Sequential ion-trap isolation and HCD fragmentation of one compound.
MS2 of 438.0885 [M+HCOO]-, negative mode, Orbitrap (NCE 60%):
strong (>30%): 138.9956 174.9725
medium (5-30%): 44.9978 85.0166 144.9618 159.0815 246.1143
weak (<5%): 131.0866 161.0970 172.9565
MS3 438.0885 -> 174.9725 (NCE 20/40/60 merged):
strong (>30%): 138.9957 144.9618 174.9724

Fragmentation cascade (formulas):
C21H22Cl2NO5- -(C14H17NO4)-> C7H5Cl2O-
1. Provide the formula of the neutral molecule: C20H21Cl2NO3
2. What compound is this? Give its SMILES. c1(C(O)C(=O)NCC2(c3ccccc3)CCOCC2)cc(Cl)cc(Cl)c1
